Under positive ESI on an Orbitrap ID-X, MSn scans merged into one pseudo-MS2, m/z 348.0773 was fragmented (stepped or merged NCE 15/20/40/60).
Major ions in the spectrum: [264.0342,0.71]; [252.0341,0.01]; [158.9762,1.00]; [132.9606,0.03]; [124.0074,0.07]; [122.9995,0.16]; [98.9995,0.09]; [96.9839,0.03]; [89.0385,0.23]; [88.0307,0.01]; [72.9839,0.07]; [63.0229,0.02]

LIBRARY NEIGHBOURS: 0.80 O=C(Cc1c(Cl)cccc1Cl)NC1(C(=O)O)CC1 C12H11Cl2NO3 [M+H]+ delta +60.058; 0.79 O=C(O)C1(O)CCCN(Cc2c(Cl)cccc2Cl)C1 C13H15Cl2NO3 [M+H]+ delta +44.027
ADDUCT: [M+H]+
CANDIDATE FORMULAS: C16H15Cl2N5 (-1.2 ppm), C10H12F2N7O3P (-2.0 ppm), C12H21ClF2NO2PS (+3.8 ppm); 51 CHNOPSFCl formulas within 5 ppm
FORMULA: C16H15Cl2N5
PRECURSOR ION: C16H16Cl2N5+
FRAGMENTS: 264.0342 C14H12Cl2N+, 158.9762 C7H5Cl2+, 124.0074 C7H5Cl+, 122.9995 C7H4Cl+, 89.0385 C7H5+
SMILES: Clc1cccc(Cl)c1CNc1ccc(CNc2ncn[nH]2)cc1
